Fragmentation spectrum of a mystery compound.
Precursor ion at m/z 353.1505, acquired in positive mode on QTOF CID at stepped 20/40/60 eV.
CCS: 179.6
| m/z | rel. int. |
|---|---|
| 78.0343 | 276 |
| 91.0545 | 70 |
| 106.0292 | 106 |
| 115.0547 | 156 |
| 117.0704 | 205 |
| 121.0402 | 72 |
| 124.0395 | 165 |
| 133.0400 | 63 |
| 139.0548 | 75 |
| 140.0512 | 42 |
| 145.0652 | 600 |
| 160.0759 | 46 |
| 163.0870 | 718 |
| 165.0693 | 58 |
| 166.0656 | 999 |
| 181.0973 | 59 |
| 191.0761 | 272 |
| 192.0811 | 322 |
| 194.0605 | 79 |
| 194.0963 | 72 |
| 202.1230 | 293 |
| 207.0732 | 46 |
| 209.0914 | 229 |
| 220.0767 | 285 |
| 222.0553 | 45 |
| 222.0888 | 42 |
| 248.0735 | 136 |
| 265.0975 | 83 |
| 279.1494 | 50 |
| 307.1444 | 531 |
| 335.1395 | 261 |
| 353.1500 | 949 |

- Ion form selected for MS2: [M+H]+
- Candidate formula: C20H20N2O4
- SMILES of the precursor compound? CCCN(C(=O)c1cc(C(=O)O)ccn1)C(C)c1cc2ccccc2o1
